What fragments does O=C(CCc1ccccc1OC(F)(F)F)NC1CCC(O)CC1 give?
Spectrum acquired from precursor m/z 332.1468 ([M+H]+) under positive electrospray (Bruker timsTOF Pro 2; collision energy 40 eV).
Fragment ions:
77.039 7 C6H5+
79.054 17 C6H7+
81.070 42 C6H9+
95.050 5
98.097 7 C6H12N+
103.055 11 C8H7+
106.065 2 C7H8N+
107.050 72
109.046 6
121.065 11 C8H9O+
123.061 7
130.065 3 C9H8N+
131.049 6 C9H7O+
146.061 60
148.076 65
149.060 100
151.056 23
174.056 10
175.037 2 C8H6F3O+
189.053 7 C9H8F3O+
